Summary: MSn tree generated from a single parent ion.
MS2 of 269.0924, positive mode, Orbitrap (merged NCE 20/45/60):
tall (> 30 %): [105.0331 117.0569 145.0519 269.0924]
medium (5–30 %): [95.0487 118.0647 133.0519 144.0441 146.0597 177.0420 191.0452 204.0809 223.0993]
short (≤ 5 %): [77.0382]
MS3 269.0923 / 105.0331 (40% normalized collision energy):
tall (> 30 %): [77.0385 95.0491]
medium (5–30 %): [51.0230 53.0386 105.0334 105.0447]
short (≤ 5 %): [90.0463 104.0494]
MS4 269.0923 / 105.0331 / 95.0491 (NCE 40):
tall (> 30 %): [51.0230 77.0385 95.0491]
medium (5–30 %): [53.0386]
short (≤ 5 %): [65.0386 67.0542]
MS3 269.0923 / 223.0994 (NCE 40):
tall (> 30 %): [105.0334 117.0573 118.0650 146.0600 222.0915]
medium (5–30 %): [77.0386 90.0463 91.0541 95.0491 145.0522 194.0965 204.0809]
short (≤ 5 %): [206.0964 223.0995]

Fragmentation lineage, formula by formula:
C15H13N2O3+, minus C8H8N2O2 gives C7H5O+
C15H13N2O3+, minus NO2 gives C15H13NO+
Question: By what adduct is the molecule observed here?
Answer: [M+H]+
Question: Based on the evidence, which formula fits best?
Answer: C15H12N2O3
Question: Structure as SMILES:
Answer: O=C(C=CNc1cccc([N+](=O)[O-])c1)c1ccccc1
